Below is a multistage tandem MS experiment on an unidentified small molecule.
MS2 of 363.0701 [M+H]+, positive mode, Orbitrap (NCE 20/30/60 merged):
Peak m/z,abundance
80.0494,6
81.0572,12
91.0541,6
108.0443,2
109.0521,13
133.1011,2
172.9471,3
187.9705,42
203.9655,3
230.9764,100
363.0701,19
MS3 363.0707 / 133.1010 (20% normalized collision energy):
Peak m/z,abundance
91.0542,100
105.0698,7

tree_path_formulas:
C17H20BrN2O2+, minus C7H7BrN2O2 gives C10H13+
- Provide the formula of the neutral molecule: C17H19BrN2O2
- Any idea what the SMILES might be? CCC(C)(NC(=O)c1cc(=O)n(C)cc1Br)c1ccccc1
